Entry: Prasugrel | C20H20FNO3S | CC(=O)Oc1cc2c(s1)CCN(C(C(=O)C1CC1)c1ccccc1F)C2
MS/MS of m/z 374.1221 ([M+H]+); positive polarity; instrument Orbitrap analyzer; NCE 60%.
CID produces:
149.076 = 100 [C10H10F+] / 109.044 = 48 [C7H6F+] / 177.071 = 31 [C11H10FO+] / 149.039 = 24 [C9H6FO+] / 135.060 = 16 [C9H8F+] / 129.070 = 11 [C10H9+] / 147.060 = 7 [C10H8F+] / 134.052 = 5 [C9H7F+] / 162.047 = 3 [C10H7FO+] / 41.038 = 2 [C3H5+]
